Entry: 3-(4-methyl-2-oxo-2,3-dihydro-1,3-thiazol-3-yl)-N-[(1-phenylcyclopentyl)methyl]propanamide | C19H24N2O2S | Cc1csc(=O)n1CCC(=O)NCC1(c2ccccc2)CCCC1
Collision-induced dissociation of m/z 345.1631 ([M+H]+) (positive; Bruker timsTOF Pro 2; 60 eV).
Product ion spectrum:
mz_array = np.array([65.0387,72.0443,73.0107,79.0543,81.0699,91.0544,100.0217,115.0548,116.0170,117.0701,128.0168])
intensity_array = np.array([3,4,5,3,5,100,15,3,73,7,5])
label = ["C5H5+","C3H6NO+","","C6H7+","C6H9+","C7H7+","C4H6NS+","C9H7+","C4H6NOS+","C9H9+","C5H6NOS+"]
